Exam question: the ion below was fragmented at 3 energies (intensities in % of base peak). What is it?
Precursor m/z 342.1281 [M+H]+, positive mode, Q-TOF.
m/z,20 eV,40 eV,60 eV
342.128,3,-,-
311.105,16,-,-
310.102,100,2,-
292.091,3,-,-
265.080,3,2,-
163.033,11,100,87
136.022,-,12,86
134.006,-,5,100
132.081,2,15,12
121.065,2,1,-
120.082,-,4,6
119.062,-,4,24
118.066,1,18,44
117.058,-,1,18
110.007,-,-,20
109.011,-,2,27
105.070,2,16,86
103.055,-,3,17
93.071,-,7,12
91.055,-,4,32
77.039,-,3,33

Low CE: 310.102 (C17H16N3OS+) most intense. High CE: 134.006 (C7H4NS+) most intense.
Fragment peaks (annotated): 310.102 C17H16N3OS+; 163.033 C8H7N2S+; 134.006 C7H4NS+; 132.081 C9H10N+; 118.066 C8H8N+; 117.058 C8H7N+; 105.070 C8H9+; 103.055 C8H7+
Molecular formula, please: C18H19N3O2S
Propose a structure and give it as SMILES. COCc1ccccc1CNC(=O)Cn1ccc(-c2ccsc2)n1
